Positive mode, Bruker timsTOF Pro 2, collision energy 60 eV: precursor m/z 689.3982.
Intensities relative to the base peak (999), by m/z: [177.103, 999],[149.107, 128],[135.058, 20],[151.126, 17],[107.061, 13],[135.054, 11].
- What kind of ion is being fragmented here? [2M+H]+
- Give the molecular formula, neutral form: C17H24N6O2
- Assign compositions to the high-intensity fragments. 177.103 C10H13N2O+, 149.107 C9H13N2+
- Substructures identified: amide; piperidine; pyrazole
- Best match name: 5-[1-(5-cyclopropyl-1-propyl-1H-pyrazole-4-carbonyl)piperidin-3-yl]-2,3-dihydro-1H-1,2,4-triazol-3-one
- Tentative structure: CCCn1ncc(C(=O)N2CCCC(c3nc(=O)[nH][nH]3)C2)c1C1CC1
